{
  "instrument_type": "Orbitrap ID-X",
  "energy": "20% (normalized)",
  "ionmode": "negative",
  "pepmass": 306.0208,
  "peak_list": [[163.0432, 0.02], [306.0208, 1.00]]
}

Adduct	[M-H]-
Candidate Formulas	C11H14ClNO5S (-0.1 ppm), C7H10ClF4N5S (-0.3 ppm), C12H10ClN5OS (-4.5 ppm), C6H9ClF3N5O4 (-4.7 ppm), C12H16Cl2NO2P (-4.9 ppm); 38 CHNOPSFCl formulas within 5 ppm
Formula	C11H14ClNO5S
Smiles	O=C(NS(=O)(=O)CC1CCCCO1)c1ccc(Cl)o1
